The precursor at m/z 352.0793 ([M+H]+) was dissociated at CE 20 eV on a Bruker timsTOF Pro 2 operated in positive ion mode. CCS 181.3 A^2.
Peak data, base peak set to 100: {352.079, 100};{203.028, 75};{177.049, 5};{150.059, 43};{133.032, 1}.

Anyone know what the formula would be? C15H17N3O3S2. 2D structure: CS(=O)(=O)C1(CNC(=O)Nc2cc(-c3ccccc3)ns2)CC1.
